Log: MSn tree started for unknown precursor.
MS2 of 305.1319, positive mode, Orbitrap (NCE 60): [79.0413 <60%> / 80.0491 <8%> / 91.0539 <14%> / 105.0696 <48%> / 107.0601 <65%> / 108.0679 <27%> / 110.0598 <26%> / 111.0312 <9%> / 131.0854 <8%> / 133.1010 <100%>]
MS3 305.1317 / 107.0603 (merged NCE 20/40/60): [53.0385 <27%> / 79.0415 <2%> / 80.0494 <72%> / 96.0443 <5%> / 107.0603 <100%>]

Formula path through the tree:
C16H21N2O2S+, minus C10H14O2S gives C6H7N2+
{"adduct": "[M+H]+", "formula": "C16H20N2O2S", "smiles": "n1ccccc1CNS(=O)(=O)c1c(C)c(C)cc(C)c1C"}
